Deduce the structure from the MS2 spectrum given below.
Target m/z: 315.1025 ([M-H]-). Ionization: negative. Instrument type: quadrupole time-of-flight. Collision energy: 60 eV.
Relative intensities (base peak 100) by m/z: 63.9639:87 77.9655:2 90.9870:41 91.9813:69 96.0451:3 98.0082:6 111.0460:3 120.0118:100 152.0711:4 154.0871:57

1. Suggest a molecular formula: C13H20N2O5S
2. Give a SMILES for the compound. O=C(O)C1CN(C(=O)CN2CCCS2(=O)=O)CC1C1CC1
